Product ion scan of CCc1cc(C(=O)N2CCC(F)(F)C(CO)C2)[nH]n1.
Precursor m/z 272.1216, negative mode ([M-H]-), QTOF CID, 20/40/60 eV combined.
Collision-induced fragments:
TALL (above 30% of base peak): [202.0988 / 252.1153 / 272.1215]
MEDIUM (5-30%): [80.0506 / 95.0614 / 138.0676 / 175.0881 / 214.0985 / 222.1048 / 232.1093 / 234.1050]
SHORT (below 5%): [106.0297]
